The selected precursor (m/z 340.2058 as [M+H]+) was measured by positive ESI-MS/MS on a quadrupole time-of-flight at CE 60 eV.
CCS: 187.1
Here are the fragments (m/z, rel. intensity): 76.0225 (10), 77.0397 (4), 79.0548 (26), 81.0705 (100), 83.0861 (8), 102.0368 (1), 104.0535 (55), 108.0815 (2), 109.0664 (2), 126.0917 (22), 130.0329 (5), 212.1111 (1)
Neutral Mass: 339.1980
Precursor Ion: C17H30N3O2S+
Fragments: 126.0917 C7H12NO+; 104.0535 C4H10NS+; 81.0705 C6H9+; 79.0548 C6H7+; 76.0225 C2H6NS+
Formula: C17H29N3O2S
Rdbe: 5
Smiles: O=C(NC1CCCC1)NC1CCC(C(=O)N2CCSCC2)CC1
Name: 3-cyclopentyl-1-[4-(thiomorpholine-4-carbonyl)cyclohexyl]urea
